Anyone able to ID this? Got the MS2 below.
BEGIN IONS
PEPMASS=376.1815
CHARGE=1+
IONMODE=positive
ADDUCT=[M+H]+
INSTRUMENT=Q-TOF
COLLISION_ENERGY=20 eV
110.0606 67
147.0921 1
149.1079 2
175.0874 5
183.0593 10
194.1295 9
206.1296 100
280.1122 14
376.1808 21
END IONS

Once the [M+H]+ adduct is accounted for, M = 376.1815 - 1.0073 = 375.1742 Da.
10 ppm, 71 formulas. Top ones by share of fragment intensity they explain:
C15H26FN5O3S +0.5 ppm, 100%
C16H30N3O3PS -0.9 ppm, 100%
C18H25N5O2S +3.5 ppm, 100%
C17H27ClFN3O3 +4.6 ppm, 100%
Explained-intensity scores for C18H25N5O2S and C15H26FN5O3S are indistinguishable; the molecular formula is C18H25N5O2S (+3.5 ppm, RDBE 9).
My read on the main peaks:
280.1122 C13H18N3O2S+, loss of C5H8N2
206.1296 C11H16N3O+, loss of C7H10N2OS
194.1295 C10H16N3O+, loss of C8H10N2OS
183.0593 C8H11N2OS+, loss of C10H15N3O
110.0606 C6H8NO+, loss of C12H18N4OS
Rough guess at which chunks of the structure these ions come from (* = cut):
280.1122 *C1C(CNC(=O)Cc2sc(C)nc2C)CC(=O)N1C
206.1296 *CC1CC(=O)N(C)C1c1cnn(C)c1C
194.1295 *C1CC(=O)N(C)C1c1cnn(C)c1C
183.0593 *CNC(=O)Cc1sc(C)nc1C
Assigned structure Cc1nc(C)c(CC(=O)NCC2CC(=O)N(C)C2c2cnn(C)c2C)s1; molecular formula C18H25N5O2S.
